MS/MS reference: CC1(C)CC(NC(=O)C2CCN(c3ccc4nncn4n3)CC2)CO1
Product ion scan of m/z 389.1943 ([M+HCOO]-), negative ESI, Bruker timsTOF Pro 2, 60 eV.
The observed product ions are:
107.037 -- 12; 119.036 -- 44; 134.047 -- 100; 147.055 -- 2
Ion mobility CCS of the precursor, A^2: 203.1
